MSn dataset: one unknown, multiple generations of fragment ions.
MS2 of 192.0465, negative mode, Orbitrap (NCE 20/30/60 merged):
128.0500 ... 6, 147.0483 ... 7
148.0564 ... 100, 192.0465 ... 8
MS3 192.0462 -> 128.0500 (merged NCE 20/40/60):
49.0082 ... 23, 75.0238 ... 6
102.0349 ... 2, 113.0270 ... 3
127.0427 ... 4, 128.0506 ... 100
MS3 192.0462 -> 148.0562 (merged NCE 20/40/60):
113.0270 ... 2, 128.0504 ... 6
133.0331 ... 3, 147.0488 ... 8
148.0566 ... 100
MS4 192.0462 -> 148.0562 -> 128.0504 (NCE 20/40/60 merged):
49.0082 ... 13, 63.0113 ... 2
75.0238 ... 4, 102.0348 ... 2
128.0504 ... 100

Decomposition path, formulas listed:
C10H7FNO2- -(CHFO2)-> C9H6N-
C10H7FNO2- -(CO2)-> C9H7FN- -(FH)-> C9H6N-
Determine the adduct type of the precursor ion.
[M-H]-
Top-ranked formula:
C10H8FNO2
Structural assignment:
Cc1cc(F)cc2[nH]c(C(=O)O)cc12
